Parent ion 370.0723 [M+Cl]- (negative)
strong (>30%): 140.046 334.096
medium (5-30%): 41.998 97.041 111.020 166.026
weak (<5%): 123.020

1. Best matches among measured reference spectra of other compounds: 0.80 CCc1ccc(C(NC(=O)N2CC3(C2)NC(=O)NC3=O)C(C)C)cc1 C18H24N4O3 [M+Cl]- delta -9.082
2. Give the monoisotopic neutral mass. 335.1037
3. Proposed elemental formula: C16H18ClN3O3
4. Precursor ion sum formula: C16H18Cl2N3O3-
5. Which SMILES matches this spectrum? CCCC(C(=O)NCc1cc(=O)[nH]c(=O)[nH]1)c1ccc(Cl)cc1
6. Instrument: Orbitrap ID-X, MSn scans merged into one pseudo-MS2
7. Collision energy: merged NCE 15/20/40/60
